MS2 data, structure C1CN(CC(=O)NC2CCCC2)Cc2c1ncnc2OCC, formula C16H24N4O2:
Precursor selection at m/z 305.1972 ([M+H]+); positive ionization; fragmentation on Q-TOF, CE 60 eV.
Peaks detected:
{"peaks": [[192.1128,9,"C10H14N3O+"],[164.0820,61,"C8H10N3O+"],[151.0872,20,"C8H11N2O+"],[137.0712,16,"C7H9N2O+"],[135.0560,9,"C7H7N2O+"],[123.0558,100,"C6H7N2O+"],[98.0963,10,"C6H12N+"],[96.0451,27,"C5H6NO+"]]}
